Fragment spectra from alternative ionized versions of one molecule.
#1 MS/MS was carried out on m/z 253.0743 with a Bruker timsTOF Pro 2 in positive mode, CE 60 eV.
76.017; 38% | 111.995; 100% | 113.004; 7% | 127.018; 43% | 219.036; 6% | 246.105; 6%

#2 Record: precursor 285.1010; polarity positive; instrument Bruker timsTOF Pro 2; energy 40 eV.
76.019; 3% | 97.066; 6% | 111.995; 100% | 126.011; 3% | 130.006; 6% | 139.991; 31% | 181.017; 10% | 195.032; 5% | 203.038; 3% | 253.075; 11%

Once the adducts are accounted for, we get 284.0932 from 253.0743 as [M+H-CH3OH]+; 284.0937 from 285.1010 as [M+H]+.
Formula: C13H17ClN2O3
Fragments: from the [M+H]+ precursor, 253.075 C12H14ClN2O2+; 181.017 C8H6ClN2O+; 139.991 C6H3ClNO+; 111.995 C5H3ClN+; 97.066 C6H9O+
Smiles: O(C)C1CC(COC)N(C(=O)c2ccc(Cl)cn2)C1
